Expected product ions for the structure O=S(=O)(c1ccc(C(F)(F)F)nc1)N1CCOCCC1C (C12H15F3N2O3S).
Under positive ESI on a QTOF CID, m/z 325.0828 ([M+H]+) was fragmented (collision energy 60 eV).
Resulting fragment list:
**intense [above 30% of base peak]** 75.0041 101.0204 116.0314 127.0239 128.0316 136.0371 146.0217 [C6H3F3N+] 147.0290
Collision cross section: 163.2
